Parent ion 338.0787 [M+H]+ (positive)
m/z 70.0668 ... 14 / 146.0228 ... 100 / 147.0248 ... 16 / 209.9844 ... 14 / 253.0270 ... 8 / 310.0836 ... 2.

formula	C12H14F3N3O3S
fragments	253.0270 C8H8F3N2O2S+, 209.9844 C6H3F3NO2S+, 70.0668 C4H8N+
groups	lactam; sulfonamide; pyridine; piperazine; trifluoromethyl
smiles	CCC1C(=O)NCCN1S(=O)(=O)c1ccc(C(F)(F)F)nc1
instrument	Bruker timsTOF Pro 2
collision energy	40 eV
ccs	169.3
